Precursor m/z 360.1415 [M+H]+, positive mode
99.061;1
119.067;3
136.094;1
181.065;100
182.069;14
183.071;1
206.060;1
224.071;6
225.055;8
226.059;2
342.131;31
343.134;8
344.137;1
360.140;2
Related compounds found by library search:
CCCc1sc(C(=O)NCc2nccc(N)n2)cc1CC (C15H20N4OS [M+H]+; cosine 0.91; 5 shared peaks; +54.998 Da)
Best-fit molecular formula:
C20H19F2NO3
Identify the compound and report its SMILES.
c1ccc(-c2ccccc2C(=O)NCC2C(C)(C)C2(F)F)c(C(=O)O)c1
Proper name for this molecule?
2'-{[(2,2-difluoro-3,3-dimethylcyclopropyl)methyl]carbamoyl}-[1,1'-biphenyl]-2-carboxylic acid
Which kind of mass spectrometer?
Bruker timsTOF Pro 2
Which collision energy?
20 eV
Collision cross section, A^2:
182.1
